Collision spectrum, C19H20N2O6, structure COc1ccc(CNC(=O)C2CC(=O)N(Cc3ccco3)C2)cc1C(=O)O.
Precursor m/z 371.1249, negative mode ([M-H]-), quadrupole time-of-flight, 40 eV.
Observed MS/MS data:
Strong (> 30 %): m/z 188.069, 190.087 [C11H12NO2-], 218.082 [C12H12NO3-]
Medium (5–30 %): m/z 95.013 [C5H3O2-], 120.046 [C7H6NO-], 134.059, 190.099
CCS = 197.4
